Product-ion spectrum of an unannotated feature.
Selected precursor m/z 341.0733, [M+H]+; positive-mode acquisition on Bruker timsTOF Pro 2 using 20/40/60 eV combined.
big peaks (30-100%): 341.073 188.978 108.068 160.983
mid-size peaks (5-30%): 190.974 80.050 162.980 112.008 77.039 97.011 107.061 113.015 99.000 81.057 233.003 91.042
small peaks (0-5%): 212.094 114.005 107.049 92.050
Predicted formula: C15H17ClN2O3S
Candidate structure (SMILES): CCOc1cc(C)c(Cl)cc1S(=O)(=O)Nc1ncccc1C
